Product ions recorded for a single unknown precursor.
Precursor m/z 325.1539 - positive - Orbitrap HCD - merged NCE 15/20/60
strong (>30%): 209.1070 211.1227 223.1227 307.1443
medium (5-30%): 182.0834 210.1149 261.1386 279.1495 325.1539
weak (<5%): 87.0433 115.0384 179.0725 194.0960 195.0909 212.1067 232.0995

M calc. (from [M+H]+): 325.1539 - 1.0073 = 324.1466 Da
Within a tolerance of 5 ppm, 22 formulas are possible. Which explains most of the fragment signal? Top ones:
C11H24N4O5S -0.4 ppm, 100%
C9H18F2N8O3 -1.1 ppm, 91%
C19H20N2O3 -2.4 ppm, 100%
C10H22FN6O3P -2.7 ppm, 91%
Tied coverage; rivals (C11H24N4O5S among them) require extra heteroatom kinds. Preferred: C19H20N2O3, -2.4 ppm, RDBE 11.
Candidate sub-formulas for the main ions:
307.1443 C19H19N2O2+, loss of water (H2O)
279.1495 C18H19N2O+, loss of formic acid (or H2O + CO) (CH2O2)
223.1227 C15H15N2+, loss of C4H6O3
211.1227 C14H15N2+, loss of C5H6O3
210.1149 C14H14N2+, loss of C5H7O3
209.1070 C14H13N2+, loss of C5H8O3
182.0834 C12H10N2+, loss of C7H11O3
Taken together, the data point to O=C(O)CCCC(=O)Nc1ccc2c(c1)c1ccccc1n2CC (C19H20N2O3).
